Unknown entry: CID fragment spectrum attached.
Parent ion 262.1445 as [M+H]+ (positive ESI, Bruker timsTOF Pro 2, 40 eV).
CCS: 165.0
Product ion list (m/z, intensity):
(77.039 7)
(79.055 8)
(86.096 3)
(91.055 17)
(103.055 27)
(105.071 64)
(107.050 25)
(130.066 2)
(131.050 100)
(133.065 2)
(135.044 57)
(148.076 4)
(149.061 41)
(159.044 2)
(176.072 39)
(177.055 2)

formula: C15H19NO3
smiles: CC1(NC(=O)CCc2ccc(C(=O)O)cc2)CCC1
name: 4-{2-[(1-methylcyclobutyl)carbamoyl]ethyl}benzoic acid
